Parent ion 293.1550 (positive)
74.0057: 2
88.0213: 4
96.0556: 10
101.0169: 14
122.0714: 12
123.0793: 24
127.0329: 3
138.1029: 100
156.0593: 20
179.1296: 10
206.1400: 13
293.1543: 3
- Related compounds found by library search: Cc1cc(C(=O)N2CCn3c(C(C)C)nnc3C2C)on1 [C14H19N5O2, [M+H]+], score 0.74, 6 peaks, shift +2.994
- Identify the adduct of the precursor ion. [M+H]+
- Exact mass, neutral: 292.1470
- Elemental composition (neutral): C13H20N6S
- Identify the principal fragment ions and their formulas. 179.1296 C9H15N4+, 156.0593 C6H10N3S+, 138.1029 C7H12N3+, 127.0329 C5H7N2S+, 123.0793 C6H9N3+, 122.0714 C6H8N3+, 101.0169 C3H5N2S+, 96.0556 C4H6N3+
- Annotation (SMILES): CCc1nsc(N2CCn3c(C(C)C)nnc3C2C)n1
- Instrument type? Bruker timsTOF Pro 2
- Collision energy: 40 eV
- Collision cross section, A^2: 171.5
